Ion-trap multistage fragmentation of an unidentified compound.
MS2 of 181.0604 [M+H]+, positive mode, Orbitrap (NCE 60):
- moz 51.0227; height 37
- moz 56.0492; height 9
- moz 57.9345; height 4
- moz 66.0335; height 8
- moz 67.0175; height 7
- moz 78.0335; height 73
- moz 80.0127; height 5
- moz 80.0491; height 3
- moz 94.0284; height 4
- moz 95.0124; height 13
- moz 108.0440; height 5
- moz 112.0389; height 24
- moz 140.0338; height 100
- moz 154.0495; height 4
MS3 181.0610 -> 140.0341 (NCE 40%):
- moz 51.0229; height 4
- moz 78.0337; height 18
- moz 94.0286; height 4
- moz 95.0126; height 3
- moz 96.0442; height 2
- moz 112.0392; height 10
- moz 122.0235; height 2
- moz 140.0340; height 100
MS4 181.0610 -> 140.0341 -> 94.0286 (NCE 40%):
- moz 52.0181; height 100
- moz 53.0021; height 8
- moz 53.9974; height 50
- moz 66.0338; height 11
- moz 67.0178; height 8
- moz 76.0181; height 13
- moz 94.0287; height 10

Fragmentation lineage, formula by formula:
C8H9N2O3+ -(C2H3N)-> C6H6NO3+ -(CH2O2)-> C5H4NO+
FORMULA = C8H8N2O3
SMILES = c1cc(C(=O)NC)ncc1C(=O)O
